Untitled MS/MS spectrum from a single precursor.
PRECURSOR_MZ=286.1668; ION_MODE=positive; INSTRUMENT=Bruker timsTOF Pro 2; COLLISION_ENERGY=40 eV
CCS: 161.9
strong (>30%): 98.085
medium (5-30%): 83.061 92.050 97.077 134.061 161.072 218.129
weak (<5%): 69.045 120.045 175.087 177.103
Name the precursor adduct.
[M+H]+
Empirical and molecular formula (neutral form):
C15H19N5O
Identify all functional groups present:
amide, tertiary amine, pyridine, piperazine, imidazole
Give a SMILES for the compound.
Cc1cccnc1C(=O)N1CCN(C)C(c2ncc[nH]2)C1
